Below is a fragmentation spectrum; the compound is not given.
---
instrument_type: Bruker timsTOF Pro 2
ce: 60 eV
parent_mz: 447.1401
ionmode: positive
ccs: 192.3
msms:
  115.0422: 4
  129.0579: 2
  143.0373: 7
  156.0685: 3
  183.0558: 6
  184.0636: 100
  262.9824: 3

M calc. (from [M+H]+): 447.1401 - 1.0073 = 446.1328 Da
Elemental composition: C21H27BrN4O2, +2.4 ppm, RDBE 10.
Observed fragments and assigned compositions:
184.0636 C11H8N2O+, loss of C10H20BrN2O
183.0558 C11H7N2O+, loss of C10H21BrN2O
115.0422 C8H5N+, loss of C13H23BrN3O2
Cleavage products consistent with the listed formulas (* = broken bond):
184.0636 *C(=O)c1cc(C)n(-c2ccc(*)cc2)n1
183.0558 *C(=O)c1cc(C)n(-c2ccc(*)cc2)n1
Everything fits Cc1cc(C(=O)N2CCCC(C3CC(N)CCO3)C2)nn1-c1ccc(Br)cc1, a C21H27BrN4O2 molecule.
